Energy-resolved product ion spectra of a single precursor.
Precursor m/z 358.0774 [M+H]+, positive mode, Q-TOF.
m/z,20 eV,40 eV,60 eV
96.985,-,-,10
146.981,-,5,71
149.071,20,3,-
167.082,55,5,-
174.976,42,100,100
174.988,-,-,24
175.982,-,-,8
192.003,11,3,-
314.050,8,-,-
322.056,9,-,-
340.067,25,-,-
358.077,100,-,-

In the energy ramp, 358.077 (C15H15ClF2N3O3+) starts as the base peak and 174.976 (C7H2ClF2O+) ends as it.
Question: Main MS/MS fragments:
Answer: 340.067 C15H13ClF2N3O2+; 192.003 C7H5ClF2NO+; 174.976 C7H2ClF2O+; 149.071 C8H9N2O+; 146.981 C6H2ClF2+
Question: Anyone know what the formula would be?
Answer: C15H14ClF2N3O3
Question: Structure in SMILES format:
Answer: C1(NC(=O)c2ccc(F)c(Cl)c2F)COCC1Oc1cnn(C)c1
